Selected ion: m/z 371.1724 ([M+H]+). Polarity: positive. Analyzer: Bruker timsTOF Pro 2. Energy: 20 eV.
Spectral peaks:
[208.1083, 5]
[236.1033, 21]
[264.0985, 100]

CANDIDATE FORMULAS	C19H22N4O4 (+2.8 ppm), C14H31ClN4OS2 (+6.3 ppm), C16H26N4O4S (-6.4 ppm); 75 CHNOPSFCl formulas within 10 ppm
FORMULA	C19H22N4O4
FRAGMENTS	264.0985 C12H14N3O4+; 236.1033 C11H14N3O3+; 208.1083 C10H14N3O2+
GROUPS	amide, carbamate, benzene ring
SMILES	c1ccccc1CNC(=O)Cn1nc2c(cc1=O)CN(C(=O)OCC)CC2
